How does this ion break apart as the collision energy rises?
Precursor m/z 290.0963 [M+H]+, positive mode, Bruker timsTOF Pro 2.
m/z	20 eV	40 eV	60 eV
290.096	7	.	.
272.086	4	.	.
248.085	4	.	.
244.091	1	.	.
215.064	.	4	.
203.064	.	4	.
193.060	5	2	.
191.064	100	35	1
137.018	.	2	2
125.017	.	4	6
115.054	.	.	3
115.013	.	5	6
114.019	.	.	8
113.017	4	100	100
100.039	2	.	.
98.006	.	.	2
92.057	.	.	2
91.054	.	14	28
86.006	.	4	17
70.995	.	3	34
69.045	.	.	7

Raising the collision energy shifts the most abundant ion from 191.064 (C10H11N2S+) to 113.017 (C4H5N2S+).
1. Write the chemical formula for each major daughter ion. 191.064 C10H11N2S+, 113.017 C4H5N2S+, 91.054 C7H7+, 86.006 C3H4NS+
2. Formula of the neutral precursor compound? C14H15N3O2S
3. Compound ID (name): N-(4-benzyl-1,3-thiazol-2-yl)-2-acetamidoacetamide
4. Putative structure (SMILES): CC(=O)NCC(=O)Nc1nc(Cc2ccccc2)cs1
